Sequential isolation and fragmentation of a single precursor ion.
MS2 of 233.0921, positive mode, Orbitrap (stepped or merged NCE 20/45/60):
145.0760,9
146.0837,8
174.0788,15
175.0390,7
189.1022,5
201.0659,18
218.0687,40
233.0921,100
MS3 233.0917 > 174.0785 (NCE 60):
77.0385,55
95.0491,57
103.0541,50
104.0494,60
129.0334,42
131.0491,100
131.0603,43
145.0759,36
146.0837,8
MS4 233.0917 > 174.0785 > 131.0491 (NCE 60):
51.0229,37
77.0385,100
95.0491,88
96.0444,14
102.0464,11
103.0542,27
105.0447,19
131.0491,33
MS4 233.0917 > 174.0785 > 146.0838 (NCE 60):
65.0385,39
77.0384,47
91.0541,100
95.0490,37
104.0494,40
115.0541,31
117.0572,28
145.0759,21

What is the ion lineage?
C12H13N2O3+ -(C2H3O2)-> C10H10N2O+ -(CH3N2)-> C9H7O+
C12H13N2O3+ -(C2H3O2)-> C10H10N2O+ -(CO)-> C9H10N2+
{"adduct": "[M+H]+", "formula": "C12H12N2O3", "smiles": "c1cc(-c2cc(C(=O)O)ccc2OC)nn1C"}
